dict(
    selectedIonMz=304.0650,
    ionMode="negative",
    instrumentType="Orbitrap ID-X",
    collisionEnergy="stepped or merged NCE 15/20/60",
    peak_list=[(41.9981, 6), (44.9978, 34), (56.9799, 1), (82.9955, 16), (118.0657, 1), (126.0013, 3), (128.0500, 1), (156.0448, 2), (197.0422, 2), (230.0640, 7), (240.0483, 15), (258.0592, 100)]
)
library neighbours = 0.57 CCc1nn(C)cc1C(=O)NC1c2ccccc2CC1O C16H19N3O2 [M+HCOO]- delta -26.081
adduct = [M+HCOO]-
candidate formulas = C14H13NO2S (+0.4 ppm), C6H15ClFN5OS (-0.7 ppm), C6H17N3O4S2 (+2.9 ppm); 11 CHNOPSFCl formulas within 5 ppm
formula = C14H13NO2S
precursor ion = C15H14NO4S-
groups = amide, alcohol, benzene ring, thiophene
smiles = O=C(NC1c2ccccc2CC1O)c1ccsc1
